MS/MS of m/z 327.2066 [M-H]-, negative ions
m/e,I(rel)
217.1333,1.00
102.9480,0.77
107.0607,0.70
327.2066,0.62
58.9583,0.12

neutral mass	328.2151
formula	C20H28N2O2
fragments	217.1333 C13H17N2O-, 107.0607 C6H7N2-
smiles	c1cc(NC(=O)C2CCCCC2)ccc1C(=O)N1CCCCCC1
instrument	Orbitrap ID-X
collision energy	NCE 60
